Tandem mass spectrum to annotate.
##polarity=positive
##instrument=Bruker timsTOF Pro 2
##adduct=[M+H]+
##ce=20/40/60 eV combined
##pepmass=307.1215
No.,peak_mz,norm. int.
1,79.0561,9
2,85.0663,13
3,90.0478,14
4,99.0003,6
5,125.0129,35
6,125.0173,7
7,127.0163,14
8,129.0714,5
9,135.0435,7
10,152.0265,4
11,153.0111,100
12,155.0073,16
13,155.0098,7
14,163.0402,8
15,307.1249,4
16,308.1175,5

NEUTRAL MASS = 306.1135
PRECURSOR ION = C16H20ClN2O2+
FRAGMENTS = 153.0111 C8H6ClO+, 90.0478 C7H6+, 85.0663 C5H9O+
DIAGNOSTIC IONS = 125.0173 = chlorobenzyl
FORMULA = C16H19ClN2O2
RDBE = 8
GROUPS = amide, nitrile, benzene ring, aryl chloride
SMILES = Cc1ccc(C(=O)N(CCC#N)C2CCOCC2)cc1Cl
NAME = 3-chloro-N-(2-cyanoethyl)-4-methyl-N-(oxan-4-yl)benzamide
